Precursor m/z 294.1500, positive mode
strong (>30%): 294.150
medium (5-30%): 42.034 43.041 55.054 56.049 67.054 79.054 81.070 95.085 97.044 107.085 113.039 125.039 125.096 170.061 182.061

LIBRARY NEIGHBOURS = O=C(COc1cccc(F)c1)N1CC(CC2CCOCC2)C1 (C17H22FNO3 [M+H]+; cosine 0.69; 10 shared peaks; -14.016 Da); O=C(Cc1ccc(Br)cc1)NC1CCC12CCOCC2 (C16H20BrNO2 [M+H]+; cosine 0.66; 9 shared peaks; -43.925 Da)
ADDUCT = [M+H]+
FORMULA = C16H20FNO3
PRECURSOR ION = C16H21FNO3+
FRAGMENTS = 182.061 C9H9FNO2+; 125.096 C8H13O+; 125.039 C7H6FO+; 113.039 C6H6FO+; 107.085 C8H11+; 97.044 C6H6F+; 81.070 C6H9+; 42.034 C2H4N+
SMILES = O=C(COc1cccc(F)c1)N1CC(C2CCOCC2)C1
INSTRUMENT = Orbitrap ID-X
COLLISION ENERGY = NCE 20/30/60 merged
